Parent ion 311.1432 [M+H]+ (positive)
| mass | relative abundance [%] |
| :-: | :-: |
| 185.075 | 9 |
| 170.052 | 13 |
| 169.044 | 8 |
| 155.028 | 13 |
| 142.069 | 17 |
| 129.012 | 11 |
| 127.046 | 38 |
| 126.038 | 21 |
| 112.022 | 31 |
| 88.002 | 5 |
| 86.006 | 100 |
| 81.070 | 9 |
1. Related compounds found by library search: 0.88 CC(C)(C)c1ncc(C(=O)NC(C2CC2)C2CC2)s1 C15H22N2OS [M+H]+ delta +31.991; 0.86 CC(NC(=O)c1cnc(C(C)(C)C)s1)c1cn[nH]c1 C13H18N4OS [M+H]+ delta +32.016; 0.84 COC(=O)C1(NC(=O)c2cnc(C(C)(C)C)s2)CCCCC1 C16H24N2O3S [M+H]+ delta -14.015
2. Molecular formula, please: C15H22N2O3S
3. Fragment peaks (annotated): 127.046 C6H9NS+, 126.038 C6H8NS+, 86.006 C3H4NS+
4. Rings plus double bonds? 6
5. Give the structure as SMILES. CC(C)(C)c1ncc(C(=O)NC2(C(=O)O)CCCCC2)s1
6. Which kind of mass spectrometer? Bruker timsTOF Pro 2
7. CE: 60 eV
8. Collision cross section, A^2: 180.7
